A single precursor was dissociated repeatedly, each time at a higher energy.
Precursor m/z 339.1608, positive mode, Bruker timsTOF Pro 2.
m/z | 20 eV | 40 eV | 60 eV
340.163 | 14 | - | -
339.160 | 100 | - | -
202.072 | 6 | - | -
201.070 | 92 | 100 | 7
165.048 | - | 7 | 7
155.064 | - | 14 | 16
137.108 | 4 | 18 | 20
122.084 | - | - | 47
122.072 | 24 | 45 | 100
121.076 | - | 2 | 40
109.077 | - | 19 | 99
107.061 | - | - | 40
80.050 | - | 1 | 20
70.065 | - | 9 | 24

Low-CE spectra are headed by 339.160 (C14H23N6O2S+); high-CE spectra are headed by 122.072 (C6H8N3+).
adduct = [M+H]+
fragments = 201.070 C8H13N2O2S+; 155.064 C7H11N2S+; 137.108 C8H13N2+; 122.084 C7H10N2+; 122.072 C6H8N3+; 121.076 C7H9N2+; 109.077 C6H9N2+; 107.061 C6H7N2+
formula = C14H22N6O2S
smiles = CCc1nn(C)c(CC)c1S(=O)(=O)NC1CCCn2ncnc21
